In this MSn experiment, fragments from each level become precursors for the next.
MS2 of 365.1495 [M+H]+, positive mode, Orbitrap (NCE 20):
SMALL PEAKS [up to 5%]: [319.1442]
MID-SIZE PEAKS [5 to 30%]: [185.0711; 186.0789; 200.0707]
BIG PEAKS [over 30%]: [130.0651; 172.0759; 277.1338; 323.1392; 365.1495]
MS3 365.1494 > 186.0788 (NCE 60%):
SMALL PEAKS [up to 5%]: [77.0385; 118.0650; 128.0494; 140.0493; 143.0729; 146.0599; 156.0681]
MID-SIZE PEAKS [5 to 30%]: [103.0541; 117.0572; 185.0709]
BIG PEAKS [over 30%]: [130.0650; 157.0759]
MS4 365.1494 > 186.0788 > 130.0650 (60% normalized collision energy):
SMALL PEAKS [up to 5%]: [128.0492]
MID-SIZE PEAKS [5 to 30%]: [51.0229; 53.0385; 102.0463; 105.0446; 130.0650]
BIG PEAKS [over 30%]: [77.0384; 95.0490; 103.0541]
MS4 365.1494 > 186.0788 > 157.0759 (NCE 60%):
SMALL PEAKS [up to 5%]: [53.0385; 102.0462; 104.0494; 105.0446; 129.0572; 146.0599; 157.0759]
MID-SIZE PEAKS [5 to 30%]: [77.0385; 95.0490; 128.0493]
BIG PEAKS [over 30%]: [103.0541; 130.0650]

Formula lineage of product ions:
C21H21N2O4+ -(C10H11O3)-> C11H10N2O+ -(C2H2NO)-> C9H8N+
C21H21N2O4+ -(C10H11O3)-> C11H10N2O+ -(CHO)-> C10H9N2+
Based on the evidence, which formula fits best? C21H20N2O4. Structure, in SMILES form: CC(=O)c1cn(CC(=O)NC(Cc2ccccc2)C(=O)O)c2ccccc12. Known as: EiM08-11072.
